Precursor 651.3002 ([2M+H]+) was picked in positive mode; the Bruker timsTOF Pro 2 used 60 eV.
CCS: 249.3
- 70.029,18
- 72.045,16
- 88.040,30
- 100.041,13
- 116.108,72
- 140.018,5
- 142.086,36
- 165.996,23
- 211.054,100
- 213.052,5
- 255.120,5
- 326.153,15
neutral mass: 325.1460
formula: C15H23N3O3S
fragments: 326.153 C15H24N3O3S+; 211.054 C9H11N2O2S+; 165.996 C7H4NO2S+; 142.086 C7H12NO2+; 116.108 C6H14NO+; 88.040 C3H6NO2+; 72.045 C3H6NO+; 70.029 C3H4NO+
smiles: CCNC(=O)c1cc(NC(=O)N2CCOCC2CC)c(C)s1
